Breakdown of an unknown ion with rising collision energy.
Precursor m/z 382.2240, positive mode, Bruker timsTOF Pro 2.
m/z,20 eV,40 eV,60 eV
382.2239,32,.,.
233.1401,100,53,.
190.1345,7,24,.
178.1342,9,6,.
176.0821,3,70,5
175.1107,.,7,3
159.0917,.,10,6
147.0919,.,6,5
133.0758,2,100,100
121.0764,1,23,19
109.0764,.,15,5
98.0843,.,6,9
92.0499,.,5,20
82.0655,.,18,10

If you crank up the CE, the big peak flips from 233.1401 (C12H17N4O+) to 133.0758 (C8H9N2+).
1. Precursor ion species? [M+H]+
2. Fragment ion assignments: 233.1401 C12H17N4O+; 190.1345 C11H16N3+; 176.0821 C9H10N3O+; 133.0758 C8H9N2+; 121.0764 C7H9N2+; 109.0764 C6H9N2+; 92.0499 C6H6N+; 82.0655 C5H8N+
3. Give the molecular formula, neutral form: C21H27N5O2
4. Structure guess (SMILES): CN1CCN(c2ncccc2CNC(=O)NC2c3ccccc3CC2O)CC1
